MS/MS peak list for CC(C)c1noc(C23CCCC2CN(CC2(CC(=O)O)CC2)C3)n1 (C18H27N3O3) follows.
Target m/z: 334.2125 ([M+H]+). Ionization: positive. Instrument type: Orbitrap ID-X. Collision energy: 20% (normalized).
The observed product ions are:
334.2126:100
250.1440:9
222.1587:6 "C12H20N3O+"
316.2003:5 "C18H26N3O2+"
